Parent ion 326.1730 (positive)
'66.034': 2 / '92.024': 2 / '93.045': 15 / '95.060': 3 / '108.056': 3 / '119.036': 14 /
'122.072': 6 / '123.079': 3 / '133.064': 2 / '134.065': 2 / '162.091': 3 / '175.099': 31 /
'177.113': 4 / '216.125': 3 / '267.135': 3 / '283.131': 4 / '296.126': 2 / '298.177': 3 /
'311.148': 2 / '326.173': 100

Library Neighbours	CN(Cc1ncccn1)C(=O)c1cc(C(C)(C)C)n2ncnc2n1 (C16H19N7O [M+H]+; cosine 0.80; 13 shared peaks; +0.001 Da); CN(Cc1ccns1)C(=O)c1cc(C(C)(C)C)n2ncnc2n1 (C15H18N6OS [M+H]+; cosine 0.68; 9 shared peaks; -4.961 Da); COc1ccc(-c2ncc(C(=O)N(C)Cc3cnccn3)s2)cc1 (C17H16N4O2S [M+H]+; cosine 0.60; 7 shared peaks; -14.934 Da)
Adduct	[M+H]+
Neutral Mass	325.1651
Formula	C16H19N7O
Fragments	298.177 C15H20N7+; 216.125 C11H14N5+; 177.113 C9H13N4+; 175.099 C9H11N4+; 122.072 C6H8N3+; 119.036 C5H3N4+; 108.056 C5H6N3+; 93.045 C5H5N2+
Neutral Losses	CO (carbon monoxide) to 298.177
Smiles	CN(Cc1cnccn1)C(=O)c1cc(C(C)(C)C)n2ncnc2n1
Name	7-tert-butyl-N-methyl-N-[(pyrazin-2-yl)methyl]-[1,2,4]triazolo[1,5-a]pyrimidine-5-carboxamide
Instrument	Bruker timsTOF Pro 2
Collision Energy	stepped 20/40/60 eV
Ccs	178.4
